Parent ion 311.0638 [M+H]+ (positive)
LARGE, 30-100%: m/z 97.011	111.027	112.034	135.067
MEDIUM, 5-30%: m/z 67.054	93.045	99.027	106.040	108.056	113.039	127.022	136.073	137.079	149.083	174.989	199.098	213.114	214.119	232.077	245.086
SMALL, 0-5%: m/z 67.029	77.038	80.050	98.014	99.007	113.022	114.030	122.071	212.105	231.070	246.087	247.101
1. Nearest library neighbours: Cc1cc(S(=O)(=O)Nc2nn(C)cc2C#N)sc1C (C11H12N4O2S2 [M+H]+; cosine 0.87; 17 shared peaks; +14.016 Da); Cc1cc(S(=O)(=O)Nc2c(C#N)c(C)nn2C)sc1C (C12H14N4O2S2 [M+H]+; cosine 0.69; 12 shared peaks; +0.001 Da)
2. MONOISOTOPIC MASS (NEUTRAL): 310.0558
3. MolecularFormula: C12H14N4O2S2
4. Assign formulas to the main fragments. 135.067 C6H7N4+, 111.027 C6H7S+, 97.011 C5H5S+
5. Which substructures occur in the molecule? nitrile, sulfonamide, thiophene, pyrazole
6. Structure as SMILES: Cc1cc(S(=O)(=O)Nc2nn(C)c(C)c2C#N)sc1C
7. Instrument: Bruker timsTOF Pro 2
8. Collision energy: 40 eV
9. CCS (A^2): 173.7
